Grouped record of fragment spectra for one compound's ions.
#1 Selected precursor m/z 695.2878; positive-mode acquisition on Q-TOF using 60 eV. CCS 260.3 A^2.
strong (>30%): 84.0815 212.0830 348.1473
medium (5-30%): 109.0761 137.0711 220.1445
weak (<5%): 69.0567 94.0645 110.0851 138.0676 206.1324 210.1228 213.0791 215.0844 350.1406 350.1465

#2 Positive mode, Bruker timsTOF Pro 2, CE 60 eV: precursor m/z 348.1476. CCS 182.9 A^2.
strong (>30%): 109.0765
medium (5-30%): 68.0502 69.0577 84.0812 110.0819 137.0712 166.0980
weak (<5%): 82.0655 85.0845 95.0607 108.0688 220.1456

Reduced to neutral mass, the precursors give 347.1403 from 695.2878 as [2M+H]+; 347.1403 from 348.1476 as [M+H]+.
What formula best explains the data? C18H22ClN3O2
Fragment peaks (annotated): from the [2M+H]+ precursor, 348.1473 C18H23ClN3O2+; 220.1445 C12H18N3O+; 212.0830 C11H15ClNO+; 109.0761 C6H9N2+; 84.0815 C5H10N+
Elucidated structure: c1(C)[nH]nc(C)c1CC(=O)N1CCCC(Oc2ccccc2Cl)C1
